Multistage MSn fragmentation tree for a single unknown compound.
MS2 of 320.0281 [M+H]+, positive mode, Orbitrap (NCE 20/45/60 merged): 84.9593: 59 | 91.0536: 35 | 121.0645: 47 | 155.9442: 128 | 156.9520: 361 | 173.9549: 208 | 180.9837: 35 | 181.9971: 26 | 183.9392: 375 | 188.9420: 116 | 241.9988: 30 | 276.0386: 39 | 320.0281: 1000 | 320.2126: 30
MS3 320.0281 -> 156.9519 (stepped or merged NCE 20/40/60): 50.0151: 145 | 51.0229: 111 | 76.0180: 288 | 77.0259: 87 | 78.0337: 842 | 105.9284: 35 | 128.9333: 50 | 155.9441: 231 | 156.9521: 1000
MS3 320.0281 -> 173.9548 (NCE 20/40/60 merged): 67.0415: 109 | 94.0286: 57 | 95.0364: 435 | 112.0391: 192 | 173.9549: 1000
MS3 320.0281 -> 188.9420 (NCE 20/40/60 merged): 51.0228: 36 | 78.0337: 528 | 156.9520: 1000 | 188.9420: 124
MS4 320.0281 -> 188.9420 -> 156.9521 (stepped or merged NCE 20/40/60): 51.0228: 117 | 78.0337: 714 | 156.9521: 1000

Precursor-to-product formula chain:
C15H15BrNO2+ -(C10H11O2)-> C5H4BrN+
C15H15BrNO2+ -(C10H10O)-> C5H5BrNO+
{"formula": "C15H14BrNO2", "smiles": "CCc1ccc(C)c(OC(=O)c2cncc(Br)c2)c1", "name": "5-ethyl-2-methylphenyl5-bromonicotinate"}
